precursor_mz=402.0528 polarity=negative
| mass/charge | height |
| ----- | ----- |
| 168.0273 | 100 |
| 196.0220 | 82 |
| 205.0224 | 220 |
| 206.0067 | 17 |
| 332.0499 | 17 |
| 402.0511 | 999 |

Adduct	[M-H]-
Formula	C13H11F6N3O5
Groups	amide, alcohol, nitro, benzene ring, trifluoromethyl
Smiles	CC(O)(CNC(=O)C(F)(F)F)C(=O)Nc1ccc([N+](=O)[O-])c(C(F)(F)F)c1
Name	Topilutamide
Instrument	Orbitrap ID-X
Collision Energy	NCE 20%
